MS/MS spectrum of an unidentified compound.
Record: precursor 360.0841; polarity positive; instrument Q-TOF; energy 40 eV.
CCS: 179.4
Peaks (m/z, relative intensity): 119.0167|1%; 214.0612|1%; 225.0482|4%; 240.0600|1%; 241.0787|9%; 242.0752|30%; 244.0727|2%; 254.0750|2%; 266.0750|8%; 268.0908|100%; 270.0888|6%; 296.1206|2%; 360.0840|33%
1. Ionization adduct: [M+H]+
2. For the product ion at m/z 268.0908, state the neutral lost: C2H4O2S
3. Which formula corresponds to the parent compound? C17H17N3O2S2
4. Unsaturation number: 11
5. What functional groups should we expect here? aniline nitrogen, benzene ring, thiophene, pyrimidine
6. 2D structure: Cc1ccc(-c2csc3ncnc(NC4CCS(=O)(=O)C4)c23)cc1
